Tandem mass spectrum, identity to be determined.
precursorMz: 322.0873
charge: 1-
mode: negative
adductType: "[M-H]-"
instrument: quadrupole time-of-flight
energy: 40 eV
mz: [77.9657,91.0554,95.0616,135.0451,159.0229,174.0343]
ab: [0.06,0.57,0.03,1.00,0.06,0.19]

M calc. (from [M-H]-): 322.0873 + 1.0073 = 323.0946 Da
Against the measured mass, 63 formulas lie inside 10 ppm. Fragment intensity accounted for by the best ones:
C11H18FN3O5S -1.7 ppm, 100%
C14H17N3O4S +1.9 ppm, 100%
C12H22NO5PS -3.3 ppm, 100%
Equal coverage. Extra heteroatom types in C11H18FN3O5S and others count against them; C14H17N3O4S stands (+1.9 ppm, RDBE 8).
Fragments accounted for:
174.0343 C5H8N3O2S-, loss of C9H8O2
159.0229 C5H7N2O2S-, loss of C9H9NO2
135.0451 C8H7O2-, loss of C6H9N3O2S
95.0616 C5H7N2-, loss of C9H9NO4S
91.0554 C7H7-, loss of C7H9N3O4S
77.9657 NO2S-, loss of C14H16N2O2
Portions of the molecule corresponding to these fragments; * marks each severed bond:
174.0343 *NS(=O)(=O)c1c(C)cnn1C
159.0229 *S(=O)(=O)c1c(C)cnn1C
135.0451 *Cc1ccc(C(=O)O)cc1
95.0616 *c1c(C)cnn1C
The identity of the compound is Cc1cnn(C)c1S(=O)(=O)NCCc1ccc(C(=O)O)cc1, formula C14H17N3O4S.
